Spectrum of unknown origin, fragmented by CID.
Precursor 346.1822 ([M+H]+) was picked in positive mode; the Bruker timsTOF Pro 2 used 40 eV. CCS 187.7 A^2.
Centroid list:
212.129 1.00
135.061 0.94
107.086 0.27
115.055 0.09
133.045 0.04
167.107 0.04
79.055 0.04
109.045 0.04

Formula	C20H24FNO3
Smiles	COC(=O)C12CCC(C(=O)NC3CCc4ccc(F)cc43)(CC1)CC2
Name	methyl 4-[(6-fluoro-2,3-dihydro-1H-inden-1-yl)carbamoyl]bicyclo[2.2.2]octane-1-carboxylate
